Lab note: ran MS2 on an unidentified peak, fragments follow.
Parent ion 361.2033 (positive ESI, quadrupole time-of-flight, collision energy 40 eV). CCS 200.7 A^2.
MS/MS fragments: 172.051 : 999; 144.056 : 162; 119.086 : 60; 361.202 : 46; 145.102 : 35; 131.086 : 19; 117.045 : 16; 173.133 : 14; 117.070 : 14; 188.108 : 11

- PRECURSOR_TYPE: [M+H]+
- Composition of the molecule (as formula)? C22H24N4O
- What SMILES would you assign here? CCc1ccc(C2CCN(C(=O)c3ccc(-c4ncn[nH]4)cc3)CC2)cc1
- What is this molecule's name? 4-(4-ethylphenyl)-1-[4-(1H-1,2,4-triazol-5-yl)benzoyl]piperidine
